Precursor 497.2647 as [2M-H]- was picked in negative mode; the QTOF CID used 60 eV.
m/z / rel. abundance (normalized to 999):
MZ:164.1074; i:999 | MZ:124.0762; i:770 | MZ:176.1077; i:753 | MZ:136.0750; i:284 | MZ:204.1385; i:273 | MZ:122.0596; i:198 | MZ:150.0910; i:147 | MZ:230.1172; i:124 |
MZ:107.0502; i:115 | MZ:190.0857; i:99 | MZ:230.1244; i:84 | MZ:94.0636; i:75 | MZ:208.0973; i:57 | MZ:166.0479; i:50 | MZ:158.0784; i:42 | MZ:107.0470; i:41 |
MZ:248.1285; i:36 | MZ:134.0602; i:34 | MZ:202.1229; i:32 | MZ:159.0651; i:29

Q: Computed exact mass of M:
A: 249.1365
Q: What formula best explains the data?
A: C14H19NO3
Q: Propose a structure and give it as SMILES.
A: C=C1CC(C)(C(=O)NC2CC2C2CC2C(=O)O)C1
